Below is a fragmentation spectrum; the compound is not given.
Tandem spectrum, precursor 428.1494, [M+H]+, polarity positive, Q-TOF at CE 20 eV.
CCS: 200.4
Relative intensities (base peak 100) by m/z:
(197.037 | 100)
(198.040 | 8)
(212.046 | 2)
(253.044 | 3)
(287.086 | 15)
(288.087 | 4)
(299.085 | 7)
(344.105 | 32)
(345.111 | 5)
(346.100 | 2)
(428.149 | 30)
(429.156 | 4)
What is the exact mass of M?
427.1411
Which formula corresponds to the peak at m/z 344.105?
C19H19ClNO3+
What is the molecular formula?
C21H22ClN5O3
Functional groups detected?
amide, benzene ring, aryl chloride
Elucidated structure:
Cc1nnnn1C(Cc1ccccc1)C(=O)NCc1cc(Cl)c2c(c1)OCCCO2
